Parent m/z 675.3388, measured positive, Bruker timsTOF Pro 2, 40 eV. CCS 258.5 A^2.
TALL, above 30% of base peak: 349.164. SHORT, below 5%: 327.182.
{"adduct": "[2M+Na]+", "formula": "C18H22N4O2", "fragments": "349.164 C18H22N4NaO2+", "rdbe": "10"}
